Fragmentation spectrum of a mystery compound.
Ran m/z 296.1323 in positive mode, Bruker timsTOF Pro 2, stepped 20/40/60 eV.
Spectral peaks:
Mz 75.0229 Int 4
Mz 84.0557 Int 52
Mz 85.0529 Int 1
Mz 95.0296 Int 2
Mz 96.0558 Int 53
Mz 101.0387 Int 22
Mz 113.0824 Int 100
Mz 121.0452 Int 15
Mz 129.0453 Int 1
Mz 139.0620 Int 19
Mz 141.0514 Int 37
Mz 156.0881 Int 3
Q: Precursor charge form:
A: [M+H]+
Q: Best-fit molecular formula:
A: C13H15F2N5O
Q: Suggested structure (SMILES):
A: n1cnc(CNC(=O)NC(C)c2ccc(F)cc2F)n1C
